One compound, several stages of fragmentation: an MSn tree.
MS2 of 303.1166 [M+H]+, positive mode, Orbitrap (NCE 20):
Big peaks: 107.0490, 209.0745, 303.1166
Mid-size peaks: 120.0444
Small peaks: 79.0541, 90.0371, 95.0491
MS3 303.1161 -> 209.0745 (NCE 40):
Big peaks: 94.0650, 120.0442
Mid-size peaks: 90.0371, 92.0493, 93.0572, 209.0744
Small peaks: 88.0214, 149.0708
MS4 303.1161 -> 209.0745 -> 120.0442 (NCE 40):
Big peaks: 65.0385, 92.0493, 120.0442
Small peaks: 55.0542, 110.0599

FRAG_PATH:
C16H19N2O2S+ -(C6H6O)-> C10H13N2OS+ -(C3H7NS)-> C7H6NO+
Formula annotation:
C16H18N2O2S
Annotation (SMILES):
c1ccc(CC(=O)N2CCSC(c3ccco3)CC2)cn1
